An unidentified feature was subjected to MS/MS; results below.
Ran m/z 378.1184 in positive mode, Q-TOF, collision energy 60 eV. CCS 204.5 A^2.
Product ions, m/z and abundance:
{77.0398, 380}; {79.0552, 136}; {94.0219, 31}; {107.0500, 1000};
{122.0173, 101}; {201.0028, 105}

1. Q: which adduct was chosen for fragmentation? [M+H]+
2. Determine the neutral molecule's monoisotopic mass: 377.1097
3. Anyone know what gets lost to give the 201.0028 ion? C11H15NO
4. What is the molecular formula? C19H20FNO4S
5. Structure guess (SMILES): S(C)(=O)(=O)c1ccc(F)c(C(=O)N(Cc2cccc(O)c2)CC2CC2)c1
